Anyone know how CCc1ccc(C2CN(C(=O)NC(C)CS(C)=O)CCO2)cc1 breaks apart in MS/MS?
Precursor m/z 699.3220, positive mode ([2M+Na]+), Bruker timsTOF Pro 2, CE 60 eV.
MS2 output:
big peaks [> 30 %]	170.0250 [C5H9NNaO2S+]; 361.1558 [C17H26N2NaO3S+]
mid-size peaks [5–30 %]	149.0681 [C6H10N2NaO+]; 157.0630 [C9H10NaO+]
small peaks [≤ 5 %]	121.0370 [C4H6N2NaO+]
